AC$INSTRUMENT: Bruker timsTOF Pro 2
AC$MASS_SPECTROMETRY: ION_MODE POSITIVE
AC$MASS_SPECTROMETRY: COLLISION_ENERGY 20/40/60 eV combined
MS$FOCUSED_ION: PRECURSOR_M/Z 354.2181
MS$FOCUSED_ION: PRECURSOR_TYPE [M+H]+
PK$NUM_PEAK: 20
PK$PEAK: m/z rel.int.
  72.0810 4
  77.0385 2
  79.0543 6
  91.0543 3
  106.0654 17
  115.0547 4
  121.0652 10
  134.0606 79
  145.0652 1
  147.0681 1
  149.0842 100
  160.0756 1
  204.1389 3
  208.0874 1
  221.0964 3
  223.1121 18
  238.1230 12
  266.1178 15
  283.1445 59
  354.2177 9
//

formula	C21H27N3O2
name	2-{[2-(4-methoxyphenyl)-2-(pyrrolidin-1-yl)ethyl]amino}-2-phenylacetamide
smiles	c1cccc(C(NCC(c2ccc(OC)cc2)N2CCCC2)C(N)=O)c1
